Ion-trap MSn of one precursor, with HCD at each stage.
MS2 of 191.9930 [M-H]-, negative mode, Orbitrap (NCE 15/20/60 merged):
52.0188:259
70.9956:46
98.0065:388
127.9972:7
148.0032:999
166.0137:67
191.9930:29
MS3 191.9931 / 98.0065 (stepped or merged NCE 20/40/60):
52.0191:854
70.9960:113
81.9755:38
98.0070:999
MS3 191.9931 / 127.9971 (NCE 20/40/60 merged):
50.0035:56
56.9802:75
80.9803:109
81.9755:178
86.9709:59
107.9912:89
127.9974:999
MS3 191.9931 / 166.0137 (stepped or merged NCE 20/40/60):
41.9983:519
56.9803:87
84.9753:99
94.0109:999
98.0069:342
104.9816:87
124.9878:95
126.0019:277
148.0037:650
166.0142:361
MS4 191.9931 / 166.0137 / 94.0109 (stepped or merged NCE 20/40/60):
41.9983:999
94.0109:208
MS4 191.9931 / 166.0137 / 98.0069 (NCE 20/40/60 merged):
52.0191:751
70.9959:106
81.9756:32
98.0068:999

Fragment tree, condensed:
C6H4F2NO2S-, minus C2F2O2 gives C4H4NS-
C6H4F2NO2S-, minus CHFO2 gives C5H3FNS-
formula	C6H5F2NO2S
smiles	Cc1csc(C(F)(F)C(=O)O)n1
